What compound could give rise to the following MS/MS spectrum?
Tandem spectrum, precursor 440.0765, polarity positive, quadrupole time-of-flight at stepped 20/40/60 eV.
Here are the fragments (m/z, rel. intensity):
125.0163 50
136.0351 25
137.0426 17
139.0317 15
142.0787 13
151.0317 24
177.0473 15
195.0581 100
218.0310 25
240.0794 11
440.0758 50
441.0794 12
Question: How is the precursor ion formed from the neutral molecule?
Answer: [M+H]+
Question: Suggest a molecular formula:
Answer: C20H22ClNO4S2
Question: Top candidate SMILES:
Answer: CC1CC(NC(=O)C2(c3ccccc3Cl)CCOCC2)c2ccsc2S1(=O)=O
